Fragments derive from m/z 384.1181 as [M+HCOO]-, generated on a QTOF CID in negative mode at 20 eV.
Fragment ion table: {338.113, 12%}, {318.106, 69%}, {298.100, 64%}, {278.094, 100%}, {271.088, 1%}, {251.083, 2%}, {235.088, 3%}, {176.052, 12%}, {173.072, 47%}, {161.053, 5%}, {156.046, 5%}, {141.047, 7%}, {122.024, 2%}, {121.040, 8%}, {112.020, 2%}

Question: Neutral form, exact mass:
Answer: 339.1195
Question: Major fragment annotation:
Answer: 338.113 C16H15F3N3O2-, 318.106 C16H14F2N3O2-, 278.094 C16H12N3O2-, 173.072 C10H9N2O-, 161.053 C6H7F2N2O-, 156.046 C10H6NO-, 141.047 C6H6FN2O-, 121.040 C6H5N2O-
Question: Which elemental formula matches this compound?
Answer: C16H16F3N3O2
Question: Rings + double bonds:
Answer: 9
Question: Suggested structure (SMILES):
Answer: c1(CCC(=O)N2CC(C(N)=O)C(C(F)(F)F)C2)ccc(C#N)cc1
